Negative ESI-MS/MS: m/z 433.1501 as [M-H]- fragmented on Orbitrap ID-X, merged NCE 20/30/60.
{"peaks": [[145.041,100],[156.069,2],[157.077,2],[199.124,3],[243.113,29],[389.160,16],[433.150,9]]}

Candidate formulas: C10H24ClF5N8O3 (-1.4 ppm), C20H29Cl2F5 (+1.7 ppm), C14H32FN4O4PS2 (-3.0 ppm), C23H22N4O5 (-3.8 ppm); 106 CHNOPSFCl formulas within 5 ppm. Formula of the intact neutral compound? C23H22N4O5. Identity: Tryptoquivaline Q. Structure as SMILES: CC1(C)NC2N(C1=O)c1ccccc1C2(O)CC(C(=O)O)n1cnc2ccccc2c1=O.
